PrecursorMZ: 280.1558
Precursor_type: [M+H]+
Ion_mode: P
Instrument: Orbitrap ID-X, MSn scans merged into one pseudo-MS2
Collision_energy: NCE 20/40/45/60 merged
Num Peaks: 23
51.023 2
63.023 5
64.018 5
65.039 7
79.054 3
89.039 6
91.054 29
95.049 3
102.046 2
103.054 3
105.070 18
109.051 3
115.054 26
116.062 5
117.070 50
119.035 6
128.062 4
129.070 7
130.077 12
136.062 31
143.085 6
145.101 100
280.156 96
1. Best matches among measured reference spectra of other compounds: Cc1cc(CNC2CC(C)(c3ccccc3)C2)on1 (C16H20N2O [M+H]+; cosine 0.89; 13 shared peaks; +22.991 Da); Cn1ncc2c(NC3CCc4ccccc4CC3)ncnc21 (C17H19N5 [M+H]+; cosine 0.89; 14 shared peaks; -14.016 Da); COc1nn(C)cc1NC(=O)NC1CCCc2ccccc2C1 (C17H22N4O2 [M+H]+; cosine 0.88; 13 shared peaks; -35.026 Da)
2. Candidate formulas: C16H17N5 (+0.5 ppm), C8H18F5N5 (+1.0 ppm), C12H22FNO5 (+1.2 ppm), C13H26FNS2 (-2.0 ppm), C13H18FN5O (-3.6 ppm); 6 CHNOPSFCl formulas within 5 ppm
3. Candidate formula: C16H17N5
4. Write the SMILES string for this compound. c1ccc2c(c1)CCCC2CNc1ncnc2[nH]ncc12
